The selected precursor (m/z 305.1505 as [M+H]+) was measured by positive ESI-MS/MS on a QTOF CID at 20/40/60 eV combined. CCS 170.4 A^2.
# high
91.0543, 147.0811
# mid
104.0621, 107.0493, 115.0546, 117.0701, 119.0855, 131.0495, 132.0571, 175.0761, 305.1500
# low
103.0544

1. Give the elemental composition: C16H20N2O4
2. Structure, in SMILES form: COc1cccc(C2(C(=O)N3CCC(O)(C(N)=O)C3)CC2)c1
